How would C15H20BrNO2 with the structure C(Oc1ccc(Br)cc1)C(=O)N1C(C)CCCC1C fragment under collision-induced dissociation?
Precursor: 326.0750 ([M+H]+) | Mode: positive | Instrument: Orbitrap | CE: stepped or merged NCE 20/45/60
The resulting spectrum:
<peaks>
    55.0540[86]
    56.0493[44]
    57.0570[58]
    70.0648[161]
    71.0726[45]
    84.0804[107]
    98.0961[287]
    99.0675[44]
    112.0754[45]
    112.1117[74]
    126.0911[52]
    140.1067[233]
    155.1301[44]
    184.9595[91]
    255.9964[43]
    326.0747[999]
</peaks>
